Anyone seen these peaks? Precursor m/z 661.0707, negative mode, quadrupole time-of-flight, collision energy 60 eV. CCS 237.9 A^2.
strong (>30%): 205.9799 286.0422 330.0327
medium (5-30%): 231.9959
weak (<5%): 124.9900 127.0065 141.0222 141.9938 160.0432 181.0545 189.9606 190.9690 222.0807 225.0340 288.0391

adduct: [2M-H]-
neutral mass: 331.0394
formula: C12H14ClN3O4S
fragments: 286.0422 C11H13ClN3O2S-
smiles: Clc1cnc(N)c(S(=O)(=O)N2C3CCC2C(C(=O)O)C3)c1
